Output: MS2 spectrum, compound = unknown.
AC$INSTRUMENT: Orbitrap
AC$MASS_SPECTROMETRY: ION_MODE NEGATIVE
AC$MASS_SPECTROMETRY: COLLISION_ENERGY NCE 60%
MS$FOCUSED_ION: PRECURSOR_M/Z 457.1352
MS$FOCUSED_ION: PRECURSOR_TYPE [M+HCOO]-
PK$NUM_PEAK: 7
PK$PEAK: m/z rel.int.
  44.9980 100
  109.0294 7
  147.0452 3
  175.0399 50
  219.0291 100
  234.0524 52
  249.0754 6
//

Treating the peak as [M+HCOO]- leaves a neutral of 457.1352 - 44.9982 = 412.1370 Da.
Exam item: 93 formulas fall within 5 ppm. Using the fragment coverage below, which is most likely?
C19H24O10 +0.1 ppm, 100%
C13H17FN10O5 +0.6 ppm, 100%
C14H21N8O5P -0.6 ppm, 100%
C15H21ClN8O4 -1.0 ppm, 100%
C20H28O5S2 -2.0 ppm, 100%
Fragment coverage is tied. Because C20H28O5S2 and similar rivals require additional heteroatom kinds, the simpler C19H24O10 is chosen (+0.1 ppm; RDBE 8).
My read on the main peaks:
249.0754 C13H13O5-, loss of C7H12O7
234.0524 C12H10O5-, loss of C8H15O7
109.0294 C6H5O2-, loss of C14H20O10
44.9980 CHO2-, loss of C19H24O10
Q: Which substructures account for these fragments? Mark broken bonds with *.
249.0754 *Oc1c(OC)cc(C)c2c(OC)c(C)c(=O)oc12
Taken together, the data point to Cc1c(OC)c2c(C)cc(OC)c(OC3OC(CO)C(O)C(O)C3O)c2oc1=O (C19H24O10).
Class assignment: Coumarin glycosides
